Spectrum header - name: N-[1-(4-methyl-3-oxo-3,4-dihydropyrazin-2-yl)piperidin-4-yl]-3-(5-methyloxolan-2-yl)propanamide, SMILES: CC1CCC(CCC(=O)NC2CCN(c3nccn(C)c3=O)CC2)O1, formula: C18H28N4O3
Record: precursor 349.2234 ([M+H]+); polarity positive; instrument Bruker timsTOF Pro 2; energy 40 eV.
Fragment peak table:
strong (>30%): 81.0699 [C6H9+] 95.0859 [C7H11+] 138.0666 [C6H8N3O+] 192.1137 [C10H14N3O+]
medium (5-30%): 79.0541 [C6H7+] 85.0283 [C4H5O2+] 123.0810 [C8H11O+] 164.0823 [C8H10N3O+]
CCS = 186.9
